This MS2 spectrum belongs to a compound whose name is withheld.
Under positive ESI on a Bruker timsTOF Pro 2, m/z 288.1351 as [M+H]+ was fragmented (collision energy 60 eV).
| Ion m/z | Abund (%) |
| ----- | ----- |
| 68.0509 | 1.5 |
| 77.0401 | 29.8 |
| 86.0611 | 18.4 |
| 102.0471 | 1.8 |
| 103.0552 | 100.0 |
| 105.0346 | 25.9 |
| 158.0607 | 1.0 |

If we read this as [M+H]+, the neutral should be 288.1351 - 1.0073 = 287.1278 Da.
Candidates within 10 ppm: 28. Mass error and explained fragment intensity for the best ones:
C8H17N9OS +0.5 ppm, 100%
C12H18FN3O4 -1.1 ppm, 100%
C15H17N3O3 +2.9 ppm, 100%
C9H18N7O2P +6.5 ppm, 100%
Fragment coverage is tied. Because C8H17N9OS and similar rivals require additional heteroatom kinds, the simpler C15H17N3O3 is chosen (+2.9 ppm; RDBE 9).
Fragment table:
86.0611 C4H8NO+, loss of C11H10N2O2
77.0401 C6H5+, loss of C9H13N3O3; phenyl
The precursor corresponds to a C15H17N3O3 species with structure NC(=O)C1CC(O)CN1Cc1ncc(-c2ccccc2)o1.
